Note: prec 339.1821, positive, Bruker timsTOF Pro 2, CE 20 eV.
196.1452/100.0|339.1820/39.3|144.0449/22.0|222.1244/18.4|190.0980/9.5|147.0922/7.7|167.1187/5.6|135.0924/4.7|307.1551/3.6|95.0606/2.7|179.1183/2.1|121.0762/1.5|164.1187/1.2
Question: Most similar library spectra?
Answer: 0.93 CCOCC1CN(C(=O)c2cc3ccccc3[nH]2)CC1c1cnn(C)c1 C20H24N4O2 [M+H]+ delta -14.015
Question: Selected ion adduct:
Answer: [M+H]+
Question: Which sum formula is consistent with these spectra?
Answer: C19H22N4O2
Question: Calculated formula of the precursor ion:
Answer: C19H23N4O2+
Question: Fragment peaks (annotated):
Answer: 307.1551 C18H19N4O+; 222.1244 C11H16N3O2+; 196.1452 C10H18N3O+; 190.0980 C10H12N3O+; 167.1187 C9H15N2O+; 147.0922 C9H11N2+; 144.0449 C9H6NO+; 135.0924 C8H11N2+
Question: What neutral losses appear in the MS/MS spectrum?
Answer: CH4O (methanol) to 307.1551
Question: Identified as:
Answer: 2-[(3S,4R)-3-(methoxymethyl)-4-(1-methyl-1H-pyrazol-4-yl)pyrrolidine-1-carbonyl]-1H-indole
Question: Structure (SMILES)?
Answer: C1C(c2cnn(C)c2)C(COC)CN1C(=O)c1cc2ccccc2[nH]1
